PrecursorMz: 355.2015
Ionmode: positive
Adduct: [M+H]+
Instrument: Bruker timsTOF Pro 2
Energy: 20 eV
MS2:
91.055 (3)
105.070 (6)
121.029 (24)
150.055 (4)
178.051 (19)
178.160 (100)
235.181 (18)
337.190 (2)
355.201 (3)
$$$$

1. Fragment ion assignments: 178.160 C12H20N+, 178.051 C9H8NO3+, 121.029 C7H5O2+
2. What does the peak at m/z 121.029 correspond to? C7H5O2+
3. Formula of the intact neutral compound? C21H26N2O3
4. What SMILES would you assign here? CC(C)C(CNC(=O)CNC(=O)c1ccc(O)cc1)Cc1ccccc1
